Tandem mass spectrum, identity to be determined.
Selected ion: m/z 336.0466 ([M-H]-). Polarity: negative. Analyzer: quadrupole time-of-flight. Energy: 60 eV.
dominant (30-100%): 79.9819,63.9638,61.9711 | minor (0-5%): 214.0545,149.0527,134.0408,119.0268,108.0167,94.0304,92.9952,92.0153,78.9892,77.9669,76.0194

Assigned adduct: [M-H]-. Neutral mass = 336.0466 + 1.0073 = 337.0539 Da.
Only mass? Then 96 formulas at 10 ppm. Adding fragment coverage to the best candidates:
C15H16NO4PS +0.3 ppm, 100%
C11H13F2N3O5S -1.5 ppm, 100%
C14H12FN3O4S +1.8 ppm, 100%
C10H17ClN5O2PS +2.9 ppm, 99%
C12H17FNO5PS -3.1 ppm, 100%
Fragment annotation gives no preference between C14H12FN3O4S and C15H16NO4PS; C14H12FN3O4S is the formula (+1.8 ppm, RDBE 10).
Breaking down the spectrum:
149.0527 C8H6FN2-, loss of C6H5NO4S
79.9819 H2NO2S-, loss of C14H9FN2O2
77.9669 NO2S-, loss of C14H11FN2O2
63.9638 O2S-, loss of C14H11FN3O2
61.9711 NOS-, loss of C14H11FN2O3
It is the C14H12FN3O4S compound drawn as Cc1ccc(-c2noc(-c3cc(S(N)(=O)=O)c(C)o3)n2)cc1F.
